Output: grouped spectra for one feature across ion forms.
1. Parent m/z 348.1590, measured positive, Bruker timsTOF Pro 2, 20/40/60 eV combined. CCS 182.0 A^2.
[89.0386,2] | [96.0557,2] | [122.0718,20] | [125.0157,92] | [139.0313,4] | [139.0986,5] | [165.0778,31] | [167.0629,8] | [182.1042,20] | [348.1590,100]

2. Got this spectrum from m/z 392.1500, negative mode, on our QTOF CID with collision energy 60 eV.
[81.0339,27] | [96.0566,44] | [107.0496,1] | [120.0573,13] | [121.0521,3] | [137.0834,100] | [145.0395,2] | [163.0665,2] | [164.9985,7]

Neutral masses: 347.1517 from 348.1590 as [M+H]+; 347.1518 from 392.1500 as [M+HCOO]-.
{"formula": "C17H22ClN5O", "fragments": "from the [M+H]+ precursor, 182.1042 C7H12N5O+, 167.0629 C10H12Cl+, 165.0778 C7H9N4O+, 125.0157 C7H6Cl+, 122.0718 C6H8N3+", "name": "1-[1-(2-chlorophenyl)-2-methylpropyl]-3-{5H,6H,7H,8H-[1,2,4]triazolo[1,5-a]pyridin-6-yl}urea", "smiles": "CC(C)C(NC(=O)NC1CCc2ncnn2C1)c1ccccc1Cl"}
